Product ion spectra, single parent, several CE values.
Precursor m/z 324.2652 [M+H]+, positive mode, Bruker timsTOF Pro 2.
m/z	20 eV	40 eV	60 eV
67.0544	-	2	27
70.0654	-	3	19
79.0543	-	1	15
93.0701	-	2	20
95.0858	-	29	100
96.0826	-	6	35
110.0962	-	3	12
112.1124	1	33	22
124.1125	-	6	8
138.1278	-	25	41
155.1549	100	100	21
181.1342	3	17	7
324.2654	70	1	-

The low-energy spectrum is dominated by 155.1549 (C9H19N2+), the high-energy spectrum by 95.0858 (C7H11+).
- What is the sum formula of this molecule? C18H33N3O2
- Name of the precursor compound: N-[2-(3-ethoxycyclobutyl)ethyl]-8-methyl-1,8-diazaspiro[4.5]decane-1-carboxamide
- Write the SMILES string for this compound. CCOC1CC(CCNC(=O)N2CCCC23CCN(C)CC3)C1
